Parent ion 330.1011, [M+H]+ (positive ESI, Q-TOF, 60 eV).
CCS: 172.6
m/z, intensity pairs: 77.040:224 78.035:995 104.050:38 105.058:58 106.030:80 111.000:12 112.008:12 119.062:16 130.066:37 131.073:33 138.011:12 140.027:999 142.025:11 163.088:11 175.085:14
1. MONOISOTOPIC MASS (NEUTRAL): 329.0931
2. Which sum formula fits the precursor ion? C17H17ClN3O2+
3. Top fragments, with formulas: 140.027 C7H7ClN+; 106.030 C6H4NO+; 105.058 C7H7N+; 78.035 C5H4N+; 77.040 C6H5+
4. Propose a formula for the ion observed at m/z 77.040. C6H5+
5. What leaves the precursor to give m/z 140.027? C10H10N2O2
6. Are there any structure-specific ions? 77.040 = phenyl
7. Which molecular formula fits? C17H16ClN3O2
8. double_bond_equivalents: 11
9. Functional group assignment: amide, lactam, benzene ring, pyridine, aryl chloride
10. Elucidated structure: CN(C(=O)c1ccccn1)C1CCN(c2ccccc2Cl)C1=O
